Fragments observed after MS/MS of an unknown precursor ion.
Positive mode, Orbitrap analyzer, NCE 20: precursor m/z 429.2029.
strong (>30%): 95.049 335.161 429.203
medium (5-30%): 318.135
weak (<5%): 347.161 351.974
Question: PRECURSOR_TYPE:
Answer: [M+H]+
Question: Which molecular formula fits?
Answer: C24H24N6O2
Question: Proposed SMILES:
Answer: Cc1ccc(CNC(=O)CCc2nnc3c4cc(-c5ccc(C)c(C)c5)nn4ccn23)o1
